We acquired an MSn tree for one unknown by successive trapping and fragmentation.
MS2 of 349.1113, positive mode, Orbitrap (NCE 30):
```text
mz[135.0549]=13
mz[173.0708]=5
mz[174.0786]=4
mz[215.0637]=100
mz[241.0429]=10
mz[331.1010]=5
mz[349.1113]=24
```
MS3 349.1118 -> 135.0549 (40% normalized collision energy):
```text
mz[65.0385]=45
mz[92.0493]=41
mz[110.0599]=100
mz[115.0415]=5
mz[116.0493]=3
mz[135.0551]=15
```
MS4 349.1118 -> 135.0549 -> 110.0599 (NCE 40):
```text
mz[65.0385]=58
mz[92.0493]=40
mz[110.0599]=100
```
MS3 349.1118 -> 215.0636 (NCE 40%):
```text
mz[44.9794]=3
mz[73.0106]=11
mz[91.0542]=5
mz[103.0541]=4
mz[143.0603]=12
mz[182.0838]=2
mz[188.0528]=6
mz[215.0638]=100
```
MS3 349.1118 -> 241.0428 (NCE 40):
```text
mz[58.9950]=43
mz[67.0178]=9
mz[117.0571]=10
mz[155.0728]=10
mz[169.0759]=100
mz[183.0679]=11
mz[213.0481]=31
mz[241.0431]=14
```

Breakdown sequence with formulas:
C19H17N4OS+ -(C12H10N2S)-> C7H7N2O+
C19H17N4OS+ -(C7H6N2O)-> C12H11N2S+
C19H17N4OS+ -(C6H8N2)-> C13H9N2OS+
adduct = [M+H]+
formula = C19H16N4OS
name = SDCCGSBI-0133601.P001
smiles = Cc1ccnc(NC(=O)c2sc3nc(-c4ccccc4)cn3c2C)c1
